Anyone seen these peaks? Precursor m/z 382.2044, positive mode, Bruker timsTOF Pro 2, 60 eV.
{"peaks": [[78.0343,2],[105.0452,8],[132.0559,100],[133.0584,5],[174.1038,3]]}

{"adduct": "[M+H]+", "formula": "C21H24FN5O", "precursor_ion": "C21H25FN5O+", "fragments": "132.0559 C7H6N3+", "groups": "lactam; tertiary amine; benzene ring; pyridine; piperazine; pyrazole; aryl fluoride", "smiles": "Cc1cc(F)ccc1C1C(=O)NCCN1Cc1cnc2c(cnn2C(C)C)c1"}
